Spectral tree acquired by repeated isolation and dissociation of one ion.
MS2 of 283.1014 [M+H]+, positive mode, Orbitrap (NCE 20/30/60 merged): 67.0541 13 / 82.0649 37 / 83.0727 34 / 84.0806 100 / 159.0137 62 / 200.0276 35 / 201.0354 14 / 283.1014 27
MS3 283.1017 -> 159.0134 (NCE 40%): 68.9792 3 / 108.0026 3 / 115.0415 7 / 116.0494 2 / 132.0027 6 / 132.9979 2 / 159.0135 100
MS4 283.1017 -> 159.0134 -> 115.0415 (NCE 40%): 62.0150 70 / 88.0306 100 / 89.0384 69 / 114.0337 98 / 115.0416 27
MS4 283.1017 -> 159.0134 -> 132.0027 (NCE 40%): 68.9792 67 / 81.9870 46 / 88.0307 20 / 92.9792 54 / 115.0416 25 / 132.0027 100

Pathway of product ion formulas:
C15H15N4S+ -(C6H10N3)-> C9H5NS+ -(CS)-> C8H5N+
C15H15N4S+ -(C6H10N3)-> C9H5NS+ -(CHN)-> C8H4S+
Formula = C15H14N4S
Name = Remodelin
Smiles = s1cc(-c2ccc(C#N)cc2)nc1NN=C1CCCC1
